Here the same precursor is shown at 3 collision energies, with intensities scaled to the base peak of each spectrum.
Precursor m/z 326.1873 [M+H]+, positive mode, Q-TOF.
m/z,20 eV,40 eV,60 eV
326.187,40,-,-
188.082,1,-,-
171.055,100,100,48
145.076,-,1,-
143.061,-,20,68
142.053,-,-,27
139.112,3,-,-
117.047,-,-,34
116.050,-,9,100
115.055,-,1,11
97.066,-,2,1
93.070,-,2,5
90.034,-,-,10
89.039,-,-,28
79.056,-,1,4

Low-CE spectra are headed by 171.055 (C10H7N2O+); high-CE spectra are headed by 116.050 (C8H6N+).
fragments	171.055 C10H7N2O+; 143.061 C9H7N2+; 142.053 C9H6N2+; 116.050 C8H6N+; 89.039 C7H5+
formula	C19H23N3O2
smiles	CC1(C)C(NC(=O)c2ccc(-n3cccn3)cc2)C2CCCOC21
name	N-{8,8-dimethyl-2-oxabicyclo[4.2.0]octan-7-yl}-4-(1H-pyrazol-1-yl)benzamide
